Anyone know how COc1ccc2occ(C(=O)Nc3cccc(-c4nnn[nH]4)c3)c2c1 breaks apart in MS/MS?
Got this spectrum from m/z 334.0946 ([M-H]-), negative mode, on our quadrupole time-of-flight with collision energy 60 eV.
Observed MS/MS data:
peak 132.0222 / 27, peak 153.0587 / 23, peak 178.0659 / 23, peak 190.0663 / 19, peak 205.0537 / 24, peak 206.0613 / 61, peak 207.0692 / 15, peak 218.0611 / 30, peak 233.0486 / 27, peak 234.0566 / 100, peak 246.0562 / 13, peak 262.0515 / 23
CCS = 177.8
